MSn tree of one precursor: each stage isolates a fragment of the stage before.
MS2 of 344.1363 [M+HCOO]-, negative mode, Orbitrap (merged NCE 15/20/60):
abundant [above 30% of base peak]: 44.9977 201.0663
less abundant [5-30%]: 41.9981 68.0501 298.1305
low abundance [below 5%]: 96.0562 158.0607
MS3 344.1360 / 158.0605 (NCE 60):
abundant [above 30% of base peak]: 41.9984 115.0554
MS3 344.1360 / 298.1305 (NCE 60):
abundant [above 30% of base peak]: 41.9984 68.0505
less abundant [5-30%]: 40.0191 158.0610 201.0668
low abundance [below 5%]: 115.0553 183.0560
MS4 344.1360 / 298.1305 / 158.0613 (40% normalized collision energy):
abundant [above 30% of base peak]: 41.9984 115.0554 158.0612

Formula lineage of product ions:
C16H18N5O4-, minus C6H10N4O3 gives C10H8NO-
C16H18N5O4-, minus CH2O2 gives C15H16N5O2-, minus C5H8N4O gives C10H8NO-
Q: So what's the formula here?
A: C15H17N5O2
Q: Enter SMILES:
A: CCn1nncc1C(=O)N1Cc2ccccc2CC1C(N)=O
